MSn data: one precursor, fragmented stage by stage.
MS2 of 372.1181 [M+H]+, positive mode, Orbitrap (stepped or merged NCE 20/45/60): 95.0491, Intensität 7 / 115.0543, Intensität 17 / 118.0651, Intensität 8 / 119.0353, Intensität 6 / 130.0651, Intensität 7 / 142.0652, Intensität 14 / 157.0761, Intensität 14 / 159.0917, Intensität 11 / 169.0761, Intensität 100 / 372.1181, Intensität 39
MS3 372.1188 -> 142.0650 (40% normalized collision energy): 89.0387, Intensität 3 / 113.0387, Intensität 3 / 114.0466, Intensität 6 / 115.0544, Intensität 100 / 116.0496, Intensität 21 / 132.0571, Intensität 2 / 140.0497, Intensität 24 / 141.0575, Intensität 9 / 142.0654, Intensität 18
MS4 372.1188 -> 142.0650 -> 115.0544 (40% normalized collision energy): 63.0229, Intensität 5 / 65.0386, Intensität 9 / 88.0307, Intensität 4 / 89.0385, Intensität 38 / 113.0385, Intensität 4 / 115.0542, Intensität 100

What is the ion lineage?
C17H13F3N7+ -(C7H5F3N6)-> C10H8N+ -(CHN)-> C9H7+
1. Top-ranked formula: C17H12F3N7
2. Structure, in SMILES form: FC(F)(F)c1nc(N2Cc3cnn(-c4ccccc4)c3C2)c2[nH]cnc2n1
